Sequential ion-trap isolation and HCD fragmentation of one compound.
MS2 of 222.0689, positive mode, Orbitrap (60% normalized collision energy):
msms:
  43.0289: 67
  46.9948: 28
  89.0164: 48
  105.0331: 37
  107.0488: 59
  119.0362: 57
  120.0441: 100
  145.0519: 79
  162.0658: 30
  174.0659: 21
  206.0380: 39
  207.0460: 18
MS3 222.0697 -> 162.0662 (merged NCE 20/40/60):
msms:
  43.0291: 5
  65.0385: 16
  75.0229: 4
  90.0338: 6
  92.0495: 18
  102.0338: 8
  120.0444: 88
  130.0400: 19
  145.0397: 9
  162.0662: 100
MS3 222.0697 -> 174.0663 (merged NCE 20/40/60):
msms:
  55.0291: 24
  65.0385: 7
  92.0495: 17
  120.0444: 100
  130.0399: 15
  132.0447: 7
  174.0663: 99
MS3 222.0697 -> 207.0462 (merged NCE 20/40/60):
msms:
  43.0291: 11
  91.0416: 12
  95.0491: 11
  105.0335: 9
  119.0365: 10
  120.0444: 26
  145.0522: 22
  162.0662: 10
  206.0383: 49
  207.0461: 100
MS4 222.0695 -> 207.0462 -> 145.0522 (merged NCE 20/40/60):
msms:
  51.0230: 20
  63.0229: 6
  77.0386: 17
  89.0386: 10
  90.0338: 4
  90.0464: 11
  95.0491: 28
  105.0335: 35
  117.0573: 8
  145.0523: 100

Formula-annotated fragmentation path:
C10H12N3OS+ -(C2H4S)-> C8H8N3O+
C10H12N3OS+ -(CH4S)-> C9H8N3O+
C10H12N3OS+ -(CH3)-> C9H9N3OS+ -(H2N2S)-> C9H7NO+
1. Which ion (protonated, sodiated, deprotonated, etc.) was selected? [M+H]+
2. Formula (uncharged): C10H11N3OS
3. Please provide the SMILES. COc1ccccc1-c1nc(SC)n[nH]1
